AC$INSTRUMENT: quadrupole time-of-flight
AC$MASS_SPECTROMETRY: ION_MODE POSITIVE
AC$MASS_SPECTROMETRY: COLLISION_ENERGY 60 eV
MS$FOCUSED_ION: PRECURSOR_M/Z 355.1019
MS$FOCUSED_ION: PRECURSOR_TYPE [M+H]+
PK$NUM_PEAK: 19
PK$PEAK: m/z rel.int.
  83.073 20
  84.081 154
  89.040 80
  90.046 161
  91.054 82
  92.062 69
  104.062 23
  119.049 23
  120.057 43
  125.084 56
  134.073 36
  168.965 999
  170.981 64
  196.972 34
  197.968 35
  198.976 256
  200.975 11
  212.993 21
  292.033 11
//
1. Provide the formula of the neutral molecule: C16H23BrN2O2
2. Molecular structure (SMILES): CNCC1CCCN1C(=O)CCc1cc(Br)ccc1OC
